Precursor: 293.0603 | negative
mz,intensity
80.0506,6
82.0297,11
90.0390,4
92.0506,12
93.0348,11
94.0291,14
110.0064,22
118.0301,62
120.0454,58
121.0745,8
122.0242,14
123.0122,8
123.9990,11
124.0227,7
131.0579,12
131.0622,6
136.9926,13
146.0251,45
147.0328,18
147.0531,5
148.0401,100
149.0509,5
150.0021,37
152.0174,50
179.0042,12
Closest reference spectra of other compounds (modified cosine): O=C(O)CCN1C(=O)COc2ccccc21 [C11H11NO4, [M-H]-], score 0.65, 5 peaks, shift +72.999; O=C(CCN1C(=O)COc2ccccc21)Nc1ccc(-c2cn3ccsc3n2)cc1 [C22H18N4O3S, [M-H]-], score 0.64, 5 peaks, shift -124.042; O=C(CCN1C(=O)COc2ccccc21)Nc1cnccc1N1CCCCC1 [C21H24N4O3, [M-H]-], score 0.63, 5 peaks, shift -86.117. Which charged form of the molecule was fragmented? [M-H]-. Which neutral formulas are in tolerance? C13H14N2O4S (+0.5 ppm), C18H11FO3 (-5.6 ppm), C11H11FN6OS (-7.9 ppm); 57 CHNOPSFCl formulas within 10 ppm. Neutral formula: C13H14N2O4S. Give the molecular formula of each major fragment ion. 152.0174 C7H6NOS-, 150.0021 C7H4NOS-, 124.0227 C6H6NS-, 123.9990 C6H4OS-, 122.0242 C6H4NO2-, 110.0064 C5H4NS-, 94.0291 C5H4NO-, 93.0348 C6H5O-. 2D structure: CC(C)c1ncc(C(=O)NCc2ccc(C(=O)O)o2)s1. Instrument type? Bruker timsTOF Pro 2. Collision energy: 60 eV. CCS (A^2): 181.3.
